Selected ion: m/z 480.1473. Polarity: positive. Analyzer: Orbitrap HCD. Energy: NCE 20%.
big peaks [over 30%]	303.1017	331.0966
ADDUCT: [M+H]+
FORMULA: C26H25NO6S
PRECURSOR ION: C26H26NO6S+
RDBE: 15
CLASS: Benzofurans
SMILES: CSCCC(NC(=O)Cc1c(C)c2cc3c(-c4ccc(C)cc4)coc3cc2oc1=O)C(=O)O
NAME: EiM07-29218
